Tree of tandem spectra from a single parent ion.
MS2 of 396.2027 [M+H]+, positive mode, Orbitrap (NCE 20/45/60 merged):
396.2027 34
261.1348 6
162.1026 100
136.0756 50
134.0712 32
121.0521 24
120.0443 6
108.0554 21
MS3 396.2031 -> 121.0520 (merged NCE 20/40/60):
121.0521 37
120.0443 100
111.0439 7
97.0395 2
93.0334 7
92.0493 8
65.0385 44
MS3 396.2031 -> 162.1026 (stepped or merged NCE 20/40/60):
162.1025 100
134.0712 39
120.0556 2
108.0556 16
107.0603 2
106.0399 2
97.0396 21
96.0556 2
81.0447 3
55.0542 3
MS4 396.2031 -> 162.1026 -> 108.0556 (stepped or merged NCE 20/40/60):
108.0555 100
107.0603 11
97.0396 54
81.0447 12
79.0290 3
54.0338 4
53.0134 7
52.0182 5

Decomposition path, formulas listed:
C21H26N5O3+ -(C14H19N4O2)-> C7H7NO+
C21H26N5O3+ -(C12H14N2O3)-> C9H12N3+ -(C4H6)-> C5H6N3+
Suggest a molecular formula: C21H25N5O3. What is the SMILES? COc1ccccc1N1CC(C(=O)NC2CCCN(c3ncccn3)C2)CC1=O.
